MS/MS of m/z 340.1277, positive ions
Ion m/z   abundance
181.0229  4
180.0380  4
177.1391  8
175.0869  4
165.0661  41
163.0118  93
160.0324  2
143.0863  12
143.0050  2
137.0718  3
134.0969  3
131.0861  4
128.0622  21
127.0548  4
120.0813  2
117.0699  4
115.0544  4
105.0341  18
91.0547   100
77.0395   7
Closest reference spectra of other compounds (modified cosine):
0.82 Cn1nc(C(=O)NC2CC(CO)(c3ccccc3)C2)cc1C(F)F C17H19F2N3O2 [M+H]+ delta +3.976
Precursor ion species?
[M+H]+
Neutral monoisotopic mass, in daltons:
339.1195
What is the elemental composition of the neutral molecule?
C16H16F3N3O2
SMILES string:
O=C(NC1CC(CO)(c2ccccc2)C1)c1nc[nH]c1C(F)(F)F
So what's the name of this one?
N-[(1r,3r)-3-(hydroxymethyl)-3-phenylcyclobutyl]-5-(trifluoromethyl)-1H-imidazole-4-carboxamide
Instrument:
Bruker timsTOF Pro 2
Energy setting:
40 eV
Collision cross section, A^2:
175.2
